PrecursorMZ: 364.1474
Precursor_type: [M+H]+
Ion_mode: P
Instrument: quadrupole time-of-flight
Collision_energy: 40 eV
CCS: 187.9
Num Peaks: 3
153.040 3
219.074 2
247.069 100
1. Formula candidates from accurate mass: C13H22F5N3OS (-0.7 ppm), C12H25Cl2F2N5O (-0.8 ppm), C18H19F2N3O3 (+1.9 ppm), C18H22ClF4N (+6.7 ppm); 83 CHNOPSFCl formulas within 10 ppm
2. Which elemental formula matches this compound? C18H19F2N3O3
3. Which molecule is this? 1-(3,4-difluorophenyl)-N-[(1,4-dioxan-2-yl)methyl]-1H,4H,5H,6H-cyclopenta[c]pyrazole-3-carboxamide
4. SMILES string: O=C(NCC1COCCO1)c1nn(-c2ccc(F)c(F)c2)c2c1CCC2
